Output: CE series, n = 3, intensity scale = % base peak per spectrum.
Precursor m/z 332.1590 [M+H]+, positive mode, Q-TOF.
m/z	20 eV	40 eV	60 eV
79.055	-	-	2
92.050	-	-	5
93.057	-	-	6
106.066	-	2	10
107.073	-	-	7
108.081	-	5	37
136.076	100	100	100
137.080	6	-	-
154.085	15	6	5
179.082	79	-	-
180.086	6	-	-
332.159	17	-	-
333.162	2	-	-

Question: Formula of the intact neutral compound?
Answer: C15H20F3N3O2
Question: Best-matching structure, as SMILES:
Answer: Cc1ccc(CNC(=O)N2CCCC(C(F)(F)F)C2)c(=O)n1C
